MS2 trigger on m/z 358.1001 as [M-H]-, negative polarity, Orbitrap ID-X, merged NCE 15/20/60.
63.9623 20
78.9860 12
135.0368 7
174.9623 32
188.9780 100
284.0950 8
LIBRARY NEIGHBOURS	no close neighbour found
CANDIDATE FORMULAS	C15H22ClN3O3S (+0.9 ppm), C15H20Cl2FN5 (-1.7 ppm), C12H23ClFN3O4S (-2.2 ppm), C11H20F3N5OS2 (+3.5 ppm), C20H19ClFNO2 (-4.1 ppm); 48 CHNOPSFCl formulas within 5 ppm
FORMULA	C15H22ClN3O3S
SMILES	CCN1CCN(C(=O)NCCS(=O)(=O)c2ccc(Cl)cc2)CC1
